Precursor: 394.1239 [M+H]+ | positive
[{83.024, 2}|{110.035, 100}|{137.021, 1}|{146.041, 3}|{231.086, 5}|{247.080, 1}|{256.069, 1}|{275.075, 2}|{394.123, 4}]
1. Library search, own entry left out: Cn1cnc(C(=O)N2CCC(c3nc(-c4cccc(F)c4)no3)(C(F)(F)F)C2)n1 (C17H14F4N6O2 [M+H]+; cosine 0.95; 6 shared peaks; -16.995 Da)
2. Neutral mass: 393.1161
3. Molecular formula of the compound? C16H14F3N7O2
4. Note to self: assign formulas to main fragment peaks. 231.086 C9H10F3N4+, 146.041 C6H6F2NO+, 110.035 C4H4N3O+
5. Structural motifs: amide; pyridine; pyrrolidine; trifluoromethyl
6. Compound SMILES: Cn1cnc(C(=O)N2CCC(c3nc(-c4ccccn4)no3)(C(F)(F)F)C2)n1
7. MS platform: Bruker timsTOF Pro 2
8. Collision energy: 40 eV
9. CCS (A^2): 177.2
